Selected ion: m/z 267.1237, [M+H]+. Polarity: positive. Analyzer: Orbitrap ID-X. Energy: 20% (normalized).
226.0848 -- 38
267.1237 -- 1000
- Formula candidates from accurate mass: C15H14N4O (-1.3 ppm), C7H16ClFN8 (-2.3 ppm), C10H14F4N4 (+3.6 ppm), C8H11FN10 (+4.5 ppm); 11 CHNOPSFCl formulas within 5 ppm
- Which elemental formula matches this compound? C15H14N4O
- Major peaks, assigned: 226.0848 C12H10N4O+
- Double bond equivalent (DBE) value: 11
- Chemical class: Organic nitrogen compounds > Organonitrogen compounds > Amines
- Metabolite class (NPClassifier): Alkaloids / Nicotinic acid alkaloids
- What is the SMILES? Cc1ccnc2c1NC(=O)c1cccnc1N2C1CC1
- Proposed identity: 2-cyclopropyl-7-methyl-2,4,9,15-tetrazatricyclo[9.4.0.03,8]pentadeca-1(15),3(8),4,6,9,11,13-heptaen-10-ol
- Name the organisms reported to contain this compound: Stachybotrys chartarum, Corynandra viscosa
